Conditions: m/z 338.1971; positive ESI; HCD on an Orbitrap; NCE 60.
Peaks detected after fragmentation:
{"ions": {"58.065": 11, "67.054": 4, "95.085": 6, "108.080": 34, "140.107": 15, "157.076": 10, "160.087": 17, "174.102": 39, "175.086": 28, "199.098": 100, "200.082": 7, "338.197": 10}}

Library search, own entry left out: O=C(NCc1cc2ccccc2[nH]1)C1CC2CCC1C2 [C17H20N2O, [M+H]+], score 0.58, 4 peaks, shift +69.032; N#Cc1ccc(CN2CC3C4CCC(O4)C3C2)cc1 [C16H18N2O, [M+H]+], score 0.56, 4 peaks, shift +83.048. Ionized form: [M+H]+. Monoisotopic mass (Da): 337.1903. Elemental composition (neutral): C19H23N5O. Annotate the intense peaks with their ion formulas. 174.102 C10H12N3+, 160.087 C9H10N3+, 157.076 C10H9N2+. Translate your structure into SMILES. Cc1nc(Nc2nc(=O)cc(CCC(C)C)[nH]2)nc2c(C)cccc12.
